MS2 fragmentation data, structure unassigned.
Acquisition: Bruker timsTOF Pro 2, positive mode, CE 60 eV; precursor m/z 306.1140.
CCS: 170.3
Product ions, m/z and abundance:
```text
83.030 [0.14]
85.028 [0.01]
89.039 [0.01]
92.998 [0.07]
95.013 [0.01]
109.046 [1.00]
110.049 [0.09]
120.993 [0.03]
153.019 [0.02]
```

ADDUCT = [M+H]+
FORMULA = C16H16FNO4
SMILES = COC(=O)c1coc(C(=O)NC(C)Cc2ccc(F)cc2)c1
